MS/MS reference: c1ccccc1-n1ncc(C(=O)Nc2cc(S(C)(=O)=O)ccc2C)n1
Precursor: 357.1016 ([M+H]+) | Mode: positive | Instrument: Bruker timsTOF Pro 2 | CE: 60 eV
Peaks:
[77.039:15] [C6H5+] [89.039:49] [C7H5+] [90.035:15] [106.066:5] [C7H8N+] [107.050:5] [116.050:47] [C8H6N+] [117.046:91] [172.051:100] [C9H6N3O+]
